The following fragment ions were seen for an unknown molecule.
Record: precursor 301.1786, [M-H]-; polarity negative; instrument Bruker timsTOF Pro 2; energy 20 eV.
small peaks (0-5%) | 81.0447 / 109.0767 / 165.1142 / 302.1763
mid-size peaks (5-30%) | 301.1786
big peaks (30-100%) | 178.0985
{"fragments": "178.0985 C9H12N3O-", "formula": "C15H22N6O", "smiles": "c1c(CCC)n[nH]c1C(=O)N1CCn2c(nnc2C(C)C)C1", "name": "5-[3-(propan-2-yl)-5H,6H,7H,8H-[1,2,4]triazolo[4,3-a]pyrazine-7-carbonyl]-3-propyl-1H-pyrazole"}
